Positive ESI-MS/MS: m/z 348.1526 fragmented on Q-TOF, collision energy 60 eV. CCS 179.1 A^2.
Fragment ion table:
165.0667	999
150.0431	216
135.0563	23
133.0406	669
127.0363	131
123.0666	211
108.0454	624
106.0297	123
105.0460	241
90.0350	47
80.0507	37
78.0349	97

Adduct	[M+H]+
Neutral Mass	347.1445
Fragments	165.0667 C8H9N2O2+, 150.0431 C7H6N2O2+, 127.0363 C7H5F2+, 123.0666 C7H9NO+
Formula	C18H19F2N3O2
Groups	methoxy, urea, benzene ring, pyridine, aryl fluoride
Smiles	COc1ccc(CNC(=O)N(Cc2ccc(F)cc2F)C2CC2)cn1
